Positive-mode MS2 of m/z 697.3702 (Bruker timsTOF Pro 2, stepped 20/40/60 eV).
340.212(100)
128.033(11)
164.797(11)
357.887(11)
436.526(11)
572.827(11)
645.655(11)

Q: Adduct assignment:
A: [2M+H]+
Q: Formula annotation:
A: C17H24N4O4
Q: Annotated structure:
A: c1(=O)[nH]c(CN(CC)CC(=O)NCC)nc2cc(OC)c(OC)cc12
